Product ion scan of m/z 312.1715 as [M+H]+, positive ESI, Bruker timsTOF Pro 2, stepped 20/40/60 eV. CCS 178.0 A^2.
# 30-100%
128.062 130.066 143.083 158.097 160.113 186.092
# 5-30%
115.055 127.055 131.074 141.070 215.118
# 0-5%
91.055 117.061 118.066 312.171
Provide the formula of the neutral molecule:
C18H21N3O2
Propose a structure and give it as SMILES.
CCc1noc(C)c1NC(=O)N1Cc2ccccc2C2(CC2)C1
